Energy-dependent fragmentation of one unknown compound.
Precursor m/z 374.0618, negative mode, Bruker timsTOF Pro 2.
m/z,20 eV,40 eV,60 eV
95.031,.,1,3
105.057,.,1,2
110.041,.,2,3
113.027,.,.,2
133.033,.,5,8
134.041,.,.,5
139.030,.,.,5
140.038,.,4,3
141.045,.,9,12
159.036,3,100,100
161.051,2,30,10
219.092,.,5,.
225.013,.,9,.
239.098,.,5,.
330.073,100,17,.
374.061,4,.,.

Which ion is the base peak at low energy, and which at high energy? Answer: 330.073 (C16H13FN3O2S-) and 159.036 (C9H4FN2-), respectively.
Adduct	[M-H]-
Fragments	330.073 C16H13FN3O2S-, 161.051 C9H6FN2-, 159.036 C9H4FN2-, 141.045 C9H5N2-
Formula	C17H14FN3O4S
Smiles	O=C(O)Cc1cccc(NS(=O)(=O)c2cnn(-c3ccccc3F)c2)c1
